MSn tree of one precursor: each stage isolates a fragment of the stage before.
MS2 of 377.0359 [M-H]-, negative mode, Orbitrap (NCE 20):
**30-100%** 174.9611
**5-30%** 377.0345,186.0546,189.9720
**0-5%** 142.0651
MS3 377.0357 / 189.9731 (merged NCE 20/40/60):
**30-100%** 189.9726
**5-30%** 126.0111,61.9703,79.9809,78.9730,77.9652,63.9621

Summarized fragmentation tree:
C17H14ClN2O4S-, minus C11H9NO2 gives C6H5ClNO2S-
Molecular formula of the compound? C17H15ClN2O4S
Structure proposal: O=C(O)C(Cc1c[nH]c2ccccc12)NS(=O)(=O)c1ccc(Cl)cc1
Which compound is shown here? 2-(4-chlorobenzenesulfonamido)-3-(1H-indol-3-yl)propanoic acid
